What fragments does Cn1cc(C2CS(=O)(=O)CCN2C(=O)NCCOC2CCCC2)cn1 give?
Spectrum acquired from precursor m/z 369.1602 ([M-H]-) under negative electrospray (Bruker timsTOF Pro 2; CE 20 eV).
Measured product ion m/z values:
strong (>30%): 214.066
medium (5-30%): 122.072 277.167
weak (<5%): 191.093
Ion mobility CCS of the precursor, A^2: 186.9
